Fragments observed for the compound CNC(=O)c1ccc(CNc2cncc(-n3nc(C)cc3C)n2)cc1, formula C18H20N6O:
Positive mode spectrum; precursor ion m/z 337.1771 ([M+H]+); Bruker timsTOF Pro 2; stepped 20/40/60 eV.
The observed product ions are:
tall (above 30% of base peak): 120.0814 [C8H10N+] 278.1410 [C16H16N5+] 306.1362 [C17H16N5O+] 337.1779 [C18H21N6O+]. medium (5-30%): 128.0502 [C9H6N+] 148.0769 [C9H10NO+] 155.0613. short (below 5%): 77.0390 [C6H5+] 90.0467 [C7H6+] 91.0545 [C7H7+] 103.0548 [C8H7+] 107.0513 [C7H7O+] 130.0657 [C9H8N+] 173.0828 [C9H9N4+] 182.0719 [C11H8N3+].
Collision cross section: 175.5
